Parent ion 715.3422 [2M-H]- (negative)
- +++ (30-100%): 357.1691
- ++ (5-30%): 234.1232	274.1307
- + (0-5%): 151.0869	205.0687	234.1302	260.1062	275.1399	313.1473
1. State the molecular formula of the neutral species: C17H22N6O3
2. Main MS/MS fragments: 357.1691 C17H21N6O3-; 274.1307 C13H16N5O2-
3. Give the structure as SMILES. CC1Cc2c(C(=O)N3CCN(c4cnn(C)c4)C(=O)C3)n[nH]c2C(C)O1
4. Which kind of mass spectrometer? Bruker timsTOF Pro 2
5. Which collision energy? 40 eV
6. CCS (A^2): 262.7
